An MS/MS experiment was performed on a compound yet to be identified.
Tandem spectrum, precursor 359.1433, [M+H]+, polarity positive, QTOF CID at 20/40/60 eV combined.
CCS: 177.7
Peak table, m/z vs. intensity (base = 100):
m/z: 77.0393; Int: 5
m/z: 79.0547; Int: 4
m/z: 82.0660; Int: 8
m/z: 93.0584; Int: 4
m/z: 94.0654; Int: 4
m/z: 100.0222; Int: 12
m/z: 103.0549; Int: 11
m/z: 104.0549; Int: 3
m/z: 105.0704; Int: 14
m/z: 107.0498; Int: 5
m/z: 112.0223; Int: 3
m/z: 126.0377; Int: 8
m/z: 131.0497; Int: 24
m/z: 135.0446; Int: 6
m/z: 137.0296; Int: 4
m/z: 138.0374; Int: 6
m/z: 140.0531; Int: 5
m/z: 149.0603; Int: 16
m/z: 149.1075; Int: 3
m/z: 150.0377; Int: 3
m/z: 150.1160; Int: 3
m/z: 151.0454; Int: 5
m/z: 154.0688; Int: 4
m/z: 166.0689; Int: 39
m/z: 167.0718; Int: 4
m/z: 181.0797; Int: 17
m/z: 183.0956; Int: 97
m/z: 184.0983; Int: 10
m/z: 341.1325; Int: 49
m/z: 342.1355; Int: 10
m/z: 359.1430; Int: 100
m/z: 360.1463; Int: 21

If [M+H]+ is correct, the neutral compound is 359.1433 - 1.0073 = 358.1360 Da.
89 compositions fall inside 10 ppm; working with C19H22N2O3S (+2.5 ppm; RDBE 10).
Fragment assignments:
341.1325 C19H21N2O2S+, loss of water (H2O)
183.0956 C9H15N2S+, loss of C10H8O3
181.0797 C9H13N2S+, loss of C10H10O3
166.0689 C9H12NS+, loss of C10H11NO3
149.0603 C9H9O2+, loss of C10H14N2OS
131.0497 C9H7O+, loss of C10H16N2O2S
105.0704 C8H9+, loss of C11H14N2O3S
Correct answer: Cc1csc(C2CCN(C(=O)CCc3ccc(C(=O)O)cc3)CC2)n1 with formula C19H22N2O3S
